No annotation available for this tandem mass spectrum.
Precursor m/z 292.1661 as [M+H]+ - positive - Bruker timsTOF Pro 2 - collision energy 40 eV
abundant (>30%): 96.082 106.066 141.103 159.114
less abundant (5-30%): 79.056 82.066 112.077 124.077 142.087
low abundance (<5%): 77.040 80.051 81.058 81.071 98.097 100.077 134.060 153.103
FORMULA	C15H21N3O3
SMILES	NC(=O)CC1(O)CCCN(C(=O)c2[nH]ccc2C2CC2)C1
